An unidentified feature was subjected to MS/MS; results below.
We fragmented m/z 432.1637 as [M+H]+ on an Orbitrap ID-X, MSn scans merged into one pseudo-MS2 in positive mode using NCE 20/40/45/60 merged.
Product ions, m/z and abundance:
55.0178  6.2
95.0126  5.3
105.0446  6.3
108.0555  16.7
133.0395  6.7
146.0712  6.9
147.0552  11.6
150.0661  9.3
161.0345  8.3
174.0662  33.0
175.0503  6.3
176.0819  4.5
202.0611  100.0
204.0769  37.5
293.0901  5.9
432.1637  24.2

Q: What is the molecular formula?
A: C21H20F3N5O2
Q: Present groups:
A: amide, aniline nitrogen, benzene ring, pyridine, piperazine, pyrazole, trifluoromethyl
Q: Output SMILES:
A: Cn1cc(-n2cc(C(=O)N3CCN(c4cccc(C(F)(F)F)c4)CC3)ccc2=O)cn1
